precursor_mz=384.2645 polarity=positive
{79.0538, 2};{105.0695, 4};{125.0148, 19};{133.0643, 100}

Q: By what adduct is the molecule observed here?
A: [M+H]+
Q: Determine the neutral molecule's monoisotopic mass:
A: 383.2573
Q: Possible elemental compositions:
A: C23H33N3O2 (-0.1 ppm), C18H33F4N3O (+3.3 ppm), C22H38ClNO2 (-4.9 ppm); 16 CHNOPSFCl formulas within 5 ppm
Q: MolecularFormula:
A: C23H33N3O2
Q: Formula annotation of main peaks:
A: 133.0643 C9H9O+, 105.0695 C8H9+
Q: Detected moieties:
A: tertiary amine, benzene ring, piperidine, piperazine, alkyne
Q: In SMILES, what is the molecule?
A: CN1CCN(CC#CCOC2CCN(Cc3ccc4c(c3)CCO4)CC2)CC1
Q: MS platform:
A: Orbitrap ID-X
Q: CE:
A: NCE 60
